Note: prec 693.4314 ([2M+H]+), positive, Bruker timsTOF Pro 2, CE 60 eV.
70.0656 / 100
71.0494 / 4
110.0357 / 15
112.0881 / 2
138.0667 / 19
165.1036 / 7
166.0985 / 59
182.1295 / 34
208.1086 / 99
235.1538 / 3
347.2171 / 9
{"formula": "C17H26N6O2", "smiles": "CC(C)Cn1cc(NC(=O)N2CCCC2c2noc(C(C)C)n2)cn1", "name": "N-[1-(2-methylpropyl)-1H-pyrazol-4-yl]-2-[5-(propan-2-yl)-1,2,4-oxadiazol-3-yl]pyrrolidine-1-carboxamide"}
